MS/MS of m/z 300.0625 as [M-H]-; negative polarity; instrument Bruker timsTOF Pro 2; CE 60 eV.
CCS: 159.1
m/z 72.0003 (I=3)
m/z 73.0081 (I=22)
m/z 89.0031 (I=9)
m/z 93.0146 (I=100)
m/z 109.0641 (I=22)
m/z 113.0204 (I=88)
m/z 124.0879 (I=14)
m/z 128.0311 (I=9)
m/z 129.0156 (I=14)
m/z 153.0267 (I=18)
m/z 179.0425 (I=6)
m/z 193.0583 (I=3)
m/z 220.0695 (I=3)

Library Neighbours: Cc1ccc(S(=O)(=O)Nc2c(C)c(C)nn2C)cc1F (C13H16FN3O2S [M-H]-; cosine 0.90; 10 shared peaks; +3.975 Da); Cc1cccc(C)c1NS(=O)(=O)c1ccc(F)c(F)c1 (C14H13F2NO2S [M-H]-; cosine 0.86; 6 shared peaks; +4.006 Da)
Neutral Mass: 301.0697
Formula: C12H13F2N3O2S
Groups: sulfonamide; benzene ring; pyrazole; aryl fluoride
Smiles: Cc1nn(C)c(NS(=O)(=O)c2cc(F)cc(F)c2)c1C
Name: 3,5-difluoro-N-(1,3,4-trimethyl-1H-pyrazol-5-yl)benzene-1-sulfonamide
